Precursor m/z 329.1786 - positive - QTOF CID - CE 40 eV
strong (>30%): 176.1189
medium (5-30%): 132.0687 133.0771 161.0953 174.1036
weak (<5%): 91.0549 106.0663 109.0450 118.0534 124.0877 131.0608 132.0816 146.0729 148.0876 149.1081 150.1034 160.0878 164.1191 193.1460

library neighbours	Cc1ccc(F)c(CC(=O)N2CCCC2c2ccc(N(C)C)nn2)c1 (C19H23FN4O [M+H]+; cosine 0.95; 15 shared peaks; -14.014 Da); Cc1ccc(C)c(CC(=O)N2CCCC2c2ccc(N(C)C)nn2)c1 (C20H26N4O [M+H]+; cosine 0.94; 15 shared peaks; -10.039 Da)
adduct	[M+H]+
formula	C18H21FN4O
fragments	132.0687 C8H8N2+, 131.0608 C8H7N2+
groups	amide, benzene ring, pyrrolidine, aryl fluoride
smiles	CN(C)c1ccc(C2CCCN2C(=O)Cc2ccccc2F)nn1
